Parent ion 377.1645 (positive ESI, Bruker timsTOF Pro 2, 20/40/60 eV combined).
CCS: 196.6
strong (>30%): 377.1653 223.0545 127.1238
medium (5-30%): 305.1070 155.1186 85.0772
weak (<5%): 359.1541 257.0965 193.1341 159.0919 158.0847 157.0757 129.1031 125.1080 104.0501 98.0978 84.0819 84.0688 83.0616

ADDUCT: [M+H]+
FORMULA: C18H24N4O3S
FRAGMENTS: 305.1070 C14H17N4O2S+, 155.1186 C8H15N2O+, 127.1238 C7H15N2+, 98.0978 C6H12N+, 85.0772 C4H9N2+
RDBE: 9
SMILES: C1CN(C(CC)CO)CCN1S(=O)(=O)c1cnc(-c2ccccc2)nc1
